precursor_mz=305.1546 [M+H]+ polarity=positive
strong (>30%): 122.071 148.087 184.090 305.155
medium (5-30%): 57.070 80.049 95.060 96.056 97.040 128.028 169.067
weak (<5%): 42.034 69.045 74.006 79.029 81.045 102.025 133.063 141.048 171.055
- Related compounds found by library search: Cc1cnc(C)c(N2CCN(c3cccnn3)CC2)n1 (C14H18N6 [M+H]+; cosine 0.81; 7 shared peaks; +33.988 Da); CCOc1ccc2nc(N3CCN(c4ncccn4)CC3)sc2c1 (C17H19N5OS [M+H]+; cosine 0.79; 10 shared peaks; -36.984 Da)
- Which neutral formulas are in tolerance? C9H23F2N4O3P (-0.9 ppm), C14H20N6S (+1.0 ppm), C10H23ClF2N4O2 (-1.4 ppm), C13H21F5O2 (+3.8 ppm); 15 CHNOPSFCl formulas within 5 ppm
- Formula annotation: C14H20N6S
- 2D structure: n1cccnc1N1CCN(c2nnc(C(C)(C)C)s2)CC1
- MS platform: Orbitrap ID-X, MSn scans merged into one pseudo-MS2
- Which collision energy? merged NCE 20/40/45/60
